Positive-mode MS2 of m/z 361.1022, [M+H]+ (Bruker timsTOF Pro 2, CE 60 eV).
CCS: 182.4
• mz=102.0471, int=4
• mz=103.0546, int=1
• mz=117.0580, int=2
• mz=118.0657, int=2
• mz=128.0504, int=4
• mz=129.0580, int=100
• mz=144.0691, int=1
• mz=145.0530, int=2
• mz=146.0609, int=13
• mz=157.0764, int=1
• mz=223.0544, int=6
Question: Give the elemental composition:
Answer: C18H17FN2O3S
Question: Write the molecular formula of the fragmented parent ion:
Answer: C18H18FN2O3S+
Question: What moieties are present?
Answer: alcohol, sulfonamide, benzene ring, pyridine, aryl fluoride
Question: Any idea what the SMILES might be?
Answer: CN(C(CO)c1ccc(F)cc1)S(=O)(=O)c1cccc2cnccc12
